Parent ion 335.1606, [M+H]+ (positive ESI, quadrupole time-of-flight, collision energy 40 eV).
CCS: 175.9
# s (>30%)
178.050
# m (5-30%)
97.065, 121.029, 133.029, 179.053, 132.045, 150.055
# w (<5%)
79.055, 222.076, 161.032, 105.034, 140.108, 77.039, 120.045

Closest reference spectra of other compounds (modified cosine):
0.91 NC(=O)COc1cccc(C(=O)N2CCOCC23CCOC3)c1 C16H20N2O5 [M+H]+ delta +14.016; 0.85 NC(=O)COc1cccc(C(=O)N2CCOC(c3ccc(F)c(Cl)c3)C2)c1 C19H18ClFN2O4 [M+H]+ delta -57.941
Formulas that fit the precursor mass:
C17H22N2O5 (+1.4 ppm), C20H27ClS (+3.4 ppm), C21H22N2S (+8.8 ppm); 48 CHNOPSFCl formulas within 10 ppm
Molecular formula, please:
C17H22N2O5
MS2 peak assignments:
178.050 C9H8NO3+; 133.029 C8H5O2+; 132.045 C8H6NO+; 121.029 C7H5O2+; 97.065 C6H9O+
Contained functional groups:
amide; benzene ring; morpholine
Annotated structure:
NC(=O)COc1cccc(C(=O)N2CCOC3(CCCOC3)C2)c1
Can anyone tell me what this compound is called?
2-(3-{1,8-dioxa-4-azaspiro[5.5]undecane-4-carbonyl}phenoxy)acetamide
